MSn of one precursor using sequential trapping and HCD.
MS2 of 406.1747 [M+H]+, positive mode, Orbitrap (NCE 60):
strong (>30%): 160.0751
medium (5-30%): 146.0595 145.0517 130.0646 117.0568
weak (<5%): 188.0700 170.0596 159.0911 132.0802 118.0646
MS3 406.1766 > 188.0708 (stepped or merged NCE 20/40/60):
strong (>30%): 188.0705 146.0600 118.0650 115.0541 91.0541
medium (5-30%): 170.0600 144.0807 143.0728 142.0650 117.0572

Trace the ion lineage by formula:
C23H24N3O4+ -(C12H14N2O2)-> C11H10NO2+
FORMULA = C23H23N3O4
SMILES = COc1ccc2c(ccn2CCC(=O)NC(Cc2c[nH]c3ccccc23)C(=O)O)c1
